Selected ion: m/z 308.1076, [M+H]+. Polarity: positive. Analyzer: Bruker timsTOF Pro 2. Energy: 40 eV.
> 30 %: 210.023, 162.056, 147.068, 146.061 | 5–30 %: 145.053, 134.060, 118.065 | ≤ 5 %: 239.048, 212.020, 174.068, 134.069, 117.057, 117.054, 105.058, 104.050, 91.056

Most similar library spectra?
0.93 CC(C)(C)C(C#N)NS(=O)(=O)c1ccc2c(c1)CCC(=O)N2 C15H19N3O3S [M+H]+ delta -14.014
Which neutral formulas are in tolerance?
C9H20F3N3OS2 (+1.1 ppm), C14H17N3O3S (+4.1 ppm), C11H21ClF3NOS (+6.1 ppm), C10H21F3NO2PS (+6.7 ppm), C8H18N7O2PS (+7.5 ppm); 50 CHNOPSFCl formulas within 10 ppm
Which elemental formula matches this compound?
C14H17N3O3S
The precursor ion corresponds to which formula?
C14H18N3O3S+
Notes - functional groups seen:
lactam, nitrile, sulfonamide, benzene ring
Proposed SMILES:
CC(C)N(CC#N)S(=O)(=O)c1ccc2c(c1)CCC(=O)N2
